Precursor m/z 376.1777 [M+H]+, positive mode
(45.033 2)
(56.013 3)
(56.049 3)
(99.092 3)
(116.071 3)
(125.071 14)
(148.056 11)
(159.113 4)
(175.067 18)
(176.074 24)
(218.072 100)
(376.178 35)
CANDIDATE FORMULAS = C18H22FN5O3 (-0.7 ppm), C12H30ClN5O4S (-0.7 ppm), C15H26ClF4N3O (+1.0 ppm), C18H25ClF3N3 (+4.0 ppm); 37 CHNOPSFCl formulas within 5 ppm
FORMULA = C18H22FN5O3
FRAGMENTS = 218.072 C11H9FN3O+, 176.074 C10H9FN2+, 175.067 C10H8FN2+, 159.113 C7H15N2O2+, 125.071 C6H9N2O+, 116.071 C5H10NO2+, 99.092 C5H11N2+
GROUPS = amide, methoxy, urea, benzene ring, piperazine, imidazole, aryl fluoride
SMILES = COCC(=O)N1CCN(C(=O)NCc2ccc(-n3ccnc3)c(F)c2)CC1
NAME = N-{[3-fluoro-4-(1H-imidazol-1-yl)phenyl]methyl}-4-(2-methoxyacetyl)piperazine-1-carboxamide
INSTRUMENT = Orbitrap ID-X
COLLISION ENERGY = merged NCE 20/45/60
